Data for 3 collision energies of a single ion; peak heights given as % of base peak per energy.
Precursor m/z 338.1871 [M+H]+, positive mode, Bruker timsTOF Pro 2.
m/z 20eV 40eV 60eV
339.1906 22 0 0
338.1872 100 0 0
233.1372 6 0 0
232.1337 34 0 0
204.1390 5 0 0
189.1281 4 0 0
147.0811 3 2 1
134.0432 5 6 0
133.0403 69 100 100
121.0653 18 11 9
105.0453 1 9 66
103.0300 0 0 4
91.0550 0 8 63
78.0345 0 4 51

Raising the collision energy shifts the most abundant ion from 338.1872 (C20H24N3O2+) to 133.0403 (C7H5N2O+).
FORMULA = C20H23N3O2
SMILES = COc1ccccc1CC1CCCN(C(=O)c2cc(C#N)cn2C)C1
